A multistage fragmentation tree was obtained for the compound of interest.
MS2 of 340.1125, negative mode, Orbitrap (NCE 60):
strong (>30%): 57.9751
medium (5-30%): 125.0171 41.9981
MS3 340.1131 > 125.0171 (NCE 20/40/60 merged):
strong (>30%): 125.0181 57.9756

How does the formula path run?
C18H18N3O2S- -(C13H13NO2)-> C5H5N2S-
What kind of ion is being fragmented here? [M-H]-. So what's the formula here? C18H19N3O2S. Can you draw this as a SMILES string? CCOc1ccc2ccccc2c1C1NC(=S)NC(C)=C1C(N)=O. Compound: 4-(2-ethoxy-1-naphthyl)-6-methyl-2-thioxo-1,2,3,4-tetrahydro-5-pyrimidinecarboxamide.
